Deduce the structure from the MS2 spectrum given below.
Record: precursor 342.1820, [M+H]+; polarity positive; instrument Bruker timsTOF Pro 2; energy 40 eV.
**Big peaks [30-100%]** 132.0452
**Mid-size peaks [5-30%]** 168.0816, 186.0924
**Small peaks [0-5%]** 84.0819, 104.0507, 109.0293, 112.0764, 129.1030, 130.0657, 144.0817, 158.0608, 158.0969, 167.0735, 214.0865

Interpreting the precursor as [M+H]+ gives M = 342.1820 - 1.0073, i.e. 341.1747 Da.
41 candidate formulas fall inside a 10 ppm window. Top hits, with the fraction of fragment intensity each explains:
C19H23N3O3 +2.3 ppm, 96%
C13H24N7O2P +5.3 ppm, 94%
C12H20FN9O2 +6.8 ppm, 94%
Formula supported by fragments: C19H23N3O3, +2.3 ppm, RDBE 10.
Fragment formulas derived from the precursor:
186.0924 C12H12NO+, loss of C7H12N2O2
168.0816 C12H10N+, loss of C7H14N2O3
158.0608 C10H8NO+, loss of C9H16N2O2
132.0452 C8H6NO+, loss of C11H18N2O2
129.1030 C6H13N2O+, loss of C13H11NO2
Annotated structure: 1-{[2-(3-methylfuran-2-amido)phenyl]methyl}piperidine-3-carboxamide (C19H23N3O3), Cc1ccoc1C(=O)Nc1ccccc1CN1CCCC(C(N)=O)C1
